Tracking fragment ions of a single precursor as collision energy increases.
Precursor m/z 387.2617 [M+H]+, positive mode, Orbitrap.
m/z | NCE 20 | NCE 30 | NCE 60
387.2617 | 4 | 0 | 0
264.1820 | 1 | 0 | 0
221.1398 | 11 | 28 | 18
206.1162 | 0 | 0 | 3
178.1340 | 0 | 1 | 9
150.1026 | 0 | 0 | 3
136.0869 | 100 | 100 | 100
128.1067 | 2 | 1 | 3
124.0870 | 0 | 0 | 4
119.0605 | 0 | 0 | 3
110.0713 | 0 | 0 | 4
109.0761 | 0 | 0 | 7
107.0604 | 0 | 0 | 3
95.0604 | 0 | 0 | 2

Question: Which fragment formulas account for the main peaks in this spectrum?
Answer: 221.1398 C11H17N4O+; 136.0869 C7H10N3+
Question: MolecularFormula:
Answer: C19H30N8O
Question: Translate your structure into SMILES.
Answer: Cc1cc(N2CCCC(NC(=O)N(C)Cc3cnc(N(C)C)nc3)C2)n(C)n1
